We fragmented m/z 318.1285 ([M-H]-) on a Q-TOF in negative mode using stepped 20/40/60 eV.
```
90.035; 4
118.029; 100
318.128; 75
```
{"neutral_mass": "319.1354", "formula": "C16H21N3O2S", "smiles": "CC1(C)CC(O)CCN(c2nnc(-c3ccc(O)cc3)s2)C1", "name": "1-[5-(4-hydroxyphenyl)-1,3,4-thiadiazol-2-yl]-6,6-dimethylazepan-4-ol"}
